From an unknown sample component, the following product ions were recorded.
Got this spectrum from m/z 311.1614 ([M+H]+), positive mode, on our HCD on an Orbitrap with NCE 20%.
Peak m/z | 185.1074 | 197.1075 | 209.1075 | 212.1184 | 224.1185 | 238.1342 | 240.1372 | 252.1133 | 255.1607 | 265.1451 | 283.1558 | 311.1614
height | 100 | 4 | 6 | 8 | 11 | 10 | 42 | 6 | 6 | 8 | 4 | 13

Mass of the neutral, [M+H]+ basis: 311.1614 - 1.0073 = 310.1541 Da
How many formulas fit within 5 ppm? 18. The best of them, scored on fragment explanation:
C16H18N6O -0.3 ppm, 100%
C8H20ClFN10 -1.2 ppm, 54%
C11H18F4N6 +3.9 ppm, 81%
C13H19FN6O2 -4.0 ppm, 65%
C16H18N6O is favoured by the fragmentation data (-0.3 ppm; RDBE 11).
With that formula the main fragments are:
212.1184 C13H14N3+, loss of C3H5N3O
185.1074 C12H13N2+, loss of C4H6N4O
Matched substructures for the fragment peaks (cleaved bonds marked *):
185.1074 *CCc1ccc(-c2cnn(C)c2)cc1
Verdict: C(CNC(=O)c1cn(C)nn1)c1ccc(-c2cnn(C)c2)cc1 (formula C16H18N6O).
